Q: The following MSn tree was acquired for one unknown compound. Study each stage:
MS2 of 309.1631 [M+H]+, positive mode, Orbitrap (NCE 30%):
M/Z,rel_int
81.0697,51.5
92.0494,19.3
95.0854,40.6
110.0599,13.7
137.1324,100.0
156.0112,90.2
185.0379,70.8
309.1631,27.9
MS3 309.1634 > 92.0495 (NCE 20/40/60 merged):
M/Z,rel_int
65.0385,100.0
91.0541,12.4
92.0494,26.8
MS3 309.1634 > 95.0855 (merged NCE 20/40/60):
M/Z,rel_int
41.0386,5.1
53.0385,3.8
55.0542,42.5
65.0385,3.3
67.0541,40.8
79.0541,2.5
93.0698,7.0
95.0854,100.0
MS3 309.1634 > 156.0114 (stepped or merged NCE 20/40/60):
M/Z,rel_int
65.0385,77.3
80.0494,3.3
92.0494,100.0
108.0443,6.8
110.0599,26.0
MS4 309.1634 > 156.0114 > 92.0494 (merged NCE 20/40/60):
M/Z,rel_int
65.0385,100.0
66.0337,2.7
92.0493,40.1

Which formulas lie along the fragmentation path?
C16H25N2O2S+ -(C10H19NO2S)-> C6H6N+
C16H25N2O2S+ -(C9H14N2O2S)-> C7H11+
C16H25N2O2S+ -(C10H19N)-> C6H6NO2S+ -(O2S)-> C6H6N+
Determine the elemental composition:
C16H24N2O2S
Write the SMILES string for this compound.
CC1(C)CC2CC(C)(CN2S(=O)(=O)c2cccc(N)c2)C1
Name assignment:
3-[(1,3,3-trimethyl-6-azabicyclo[3.2.1]oct-6-yl)sulfonyl]phenylamine
